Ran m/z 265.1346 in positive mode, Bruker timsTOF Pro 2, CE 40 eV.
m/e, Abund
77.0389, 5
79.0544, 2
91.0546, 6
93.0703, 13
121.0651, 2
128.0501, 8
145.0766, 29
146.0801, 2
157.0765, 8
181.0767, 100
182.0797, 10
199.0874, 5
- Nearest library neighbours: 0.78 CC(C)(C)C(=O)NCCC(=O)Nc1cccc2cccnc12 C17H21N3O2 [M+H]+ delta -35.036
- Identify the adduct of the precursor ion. [M+H]+
- Calculate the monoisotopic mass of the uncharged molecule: 264.1263
- Possible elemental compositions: C16H21ClO (-2.9 ppm), C9H18ClFN6 (+2.9 ppm), C17H16N2O (+4.0 ppm), C12H22FO3P (-6.6 ppm), C10H13FN8 (+9.9 ppm); 15 CHNOPSFCl formulas within 10 ppm
- Chemical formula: C17H16N2O
- Precursor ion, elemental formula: C17H17N2O+
- Fingerprint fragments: 77.0389 = phenyl
- RDBE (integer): 11
- Molecular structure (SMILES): O=C(Nc1cccc2cccnc12)C1CC2C=CC1C2
